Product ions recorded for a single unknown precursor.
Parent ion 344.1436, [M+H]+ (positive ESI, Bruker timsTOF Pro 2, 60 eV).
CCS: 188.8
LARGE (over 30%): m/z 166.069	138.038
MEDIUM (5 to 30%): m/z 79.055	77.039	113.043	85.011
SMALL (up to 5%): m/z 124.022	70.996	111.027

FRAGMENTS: 166.069 C9H12NS+, 138.038 C7H8NS+, 79.055 C6H7+, 77.039 C6H5+
FORMULA: C18H21N3O2S
SMILES: Cc1ccc(NC(=O)C(=O)NC(C)c2nc3c(s2)CCCC3)cc1
